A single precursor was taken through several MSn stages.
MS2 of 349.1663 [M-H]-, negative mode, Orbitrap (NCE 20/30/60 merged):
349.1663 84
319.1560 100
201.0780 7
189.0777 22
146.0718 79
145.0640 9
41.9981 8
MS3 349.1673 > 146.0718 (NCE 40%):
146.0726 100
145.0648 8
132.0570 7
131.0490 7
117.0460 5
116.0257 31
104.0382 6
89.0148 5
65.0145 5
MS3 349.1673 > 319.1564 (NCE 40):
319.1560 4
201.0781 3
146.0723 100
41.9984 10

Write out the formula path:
C20H21N4O2- -(C12H13NO2)-> C8H8N3-
C20H21N4O2- -(CH2O)-> C19H19N4O-
formula	C20H22N4O2
smiles	Cc1cc(C(=O)N2CCC(CO)(c3ccccc3)C2)c2c(C)[nH]nc2n1
